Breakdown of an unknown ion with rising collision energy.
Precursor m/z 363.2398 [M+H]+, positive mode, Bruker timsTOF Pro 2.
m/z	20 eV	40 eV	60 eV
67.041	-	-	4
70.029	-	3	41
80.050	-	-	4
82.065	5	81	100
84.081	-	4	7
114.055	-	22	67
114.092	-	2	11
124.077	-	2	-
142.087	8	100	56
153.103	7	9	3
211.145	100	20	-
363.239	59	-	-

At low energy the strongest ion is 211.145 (C11H19N2O2+), but at high energy 82.065 (C5H8N+) outgrows it.
1. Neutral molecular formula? C19H30N4O3
2. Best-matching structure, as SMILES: CN(C)Cc1cc(OC2CCN(CCC(=O)N3CCOCC3)C2)ccn1
3. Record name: 3-[3-({2-[(dimethylamino)methyl]pyridin-4-yl}oxy)pyrrolidin-1-yl]-1-(morpholin-4-yl)propan-1-one
